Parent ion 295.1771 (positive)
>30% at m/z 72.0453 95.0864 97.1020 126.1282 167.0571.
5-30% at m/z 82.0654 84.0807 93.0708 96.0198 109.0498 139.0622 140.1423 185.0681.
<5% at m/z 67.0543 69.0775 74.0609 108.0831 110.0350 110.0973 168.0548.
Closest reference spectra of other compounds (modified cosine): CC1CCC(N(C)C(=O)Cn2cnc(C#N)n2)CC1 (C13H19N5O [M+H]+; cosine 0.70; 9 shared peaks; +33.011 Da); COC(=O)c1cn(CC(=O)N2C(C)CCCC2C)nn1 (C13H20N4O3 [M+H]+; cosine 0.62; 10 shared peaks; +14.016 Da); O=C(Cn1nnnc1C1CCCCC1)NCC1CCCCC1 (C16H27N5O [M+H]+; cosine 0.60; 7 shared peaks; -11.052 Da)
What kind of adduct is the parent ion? [M+H]+
Candidate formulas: C14H22N4O3 (+2.2 ppm), C12H24F2N4S (+2.9 ppm), C14H30O2S2 (+3.7 ppm); 13 CHNOPSFCl formulas within 10 ppm
What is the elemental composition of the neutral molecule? C14H22N4O3
Major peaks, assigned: 167.0571 C6H7N4O2+, 126.1282 C8H16N+, 97.1020 C7H13+, 95.0864 C7H11+, 72.0453 C3H6NO+
Connectivity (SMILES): CC1CCCCC1N(C)C(=O)Cn1cnc(C(=O)OC)n1
Instrument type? Bruker timsTOF Pro 2
Energy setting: 60 eV
CCS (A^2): 174.9
